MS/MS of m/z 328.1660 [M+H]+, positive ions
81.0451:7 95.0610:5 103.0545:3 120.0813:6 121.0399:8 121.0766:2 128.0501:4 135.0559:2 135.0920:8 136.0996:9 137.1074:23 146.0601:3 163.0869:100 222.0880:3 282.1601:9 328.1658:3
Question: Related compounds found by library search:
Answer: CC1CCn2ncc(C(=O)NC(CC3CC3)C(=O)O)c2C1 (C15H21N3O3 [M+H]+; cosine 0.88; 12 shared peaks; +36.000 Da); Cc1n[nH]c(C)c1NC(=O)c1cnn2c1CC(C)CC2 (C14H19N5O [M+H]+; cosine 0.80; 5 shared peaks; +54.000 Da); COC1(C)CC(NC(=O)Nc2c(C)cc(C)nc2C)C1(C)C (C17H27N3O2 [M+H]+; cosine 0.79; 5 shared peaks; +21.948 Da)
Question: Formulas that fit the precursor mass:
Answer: C18H21N3O3 (+1.3 ppm), C15H22FN3O4 (-2.2 ppm), C13H21F4N3O2 (+5.3 ppm), C18H21F4N (-7.0 ppm), C13H27FNO5P (-7.2 ppm); 36 CHNOPSFCl formulas within 10 ppm
Question: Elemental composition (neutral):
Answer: C18H21N3O3
Question: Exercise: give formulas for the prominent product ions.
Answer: 282.1601 C17H20N3O+; 163.0869 C9H11N2O+; 137.1074 C8H13N2+; 136.0996 C8H12N2+; 135.0920 C8H11N2+; 121.0399 C6H5N2O+; 120.0813 C8H10N+; 81.0451 C4H5N2+
Question: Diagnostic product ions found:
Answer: 120.0813 = phenylalanine immonium
Question: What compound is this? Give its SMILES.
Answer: CC1CCn2ncc(C(=O)NC(Cc3ccccc3)C(=O)O)c2C1
Question: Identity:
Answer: (2R)-2-({5-methyl-4H,5H,6H,7H-pyrazolo[1,5-a]pyridin-3-yl}formamido)-3-phenylpropanoic acid
Question: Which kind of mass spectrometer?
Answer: Bruker timsTOF Pro 2
Question: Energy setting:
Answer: 40 eV
Question: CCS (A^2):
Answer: 181.0
